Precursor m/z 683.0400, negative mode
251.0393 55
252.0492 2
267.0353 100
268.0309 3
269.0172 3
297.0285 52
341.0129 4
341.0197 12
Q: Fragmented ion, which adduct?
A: [2M-H]-
Q: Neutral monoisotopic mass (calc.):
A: 342.0245
Q: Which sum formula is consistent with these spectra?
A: C15H10N4O2S2
Q: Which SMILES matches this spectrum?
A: O=C(O)CSc1nc2ccccc2c2nc(-c3cccs3)nn12
Q: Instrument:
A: Bruker timsTOF Pro 2
Q: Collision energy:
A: stepped 20/40/60 eV
Q: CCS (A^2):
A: 242.0
